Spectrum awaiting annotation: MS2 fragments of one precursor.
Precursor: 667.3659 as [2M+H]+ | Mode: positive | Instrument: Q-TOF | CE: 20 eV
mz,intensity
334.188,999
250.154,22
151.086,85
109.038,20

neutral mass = 333.1801
precursor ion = C32H47N10O6+
fragments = 334.188 C16H24N5O3+, 151.086 C8H11N2O+
formula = C16H23N5O3
rdbe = 8
groups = amide, morpholine, pyrazole
smiles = Cc1noc(C2C(C)OCCN2C(=O)c2cnn(C(C)C)c2C)n1
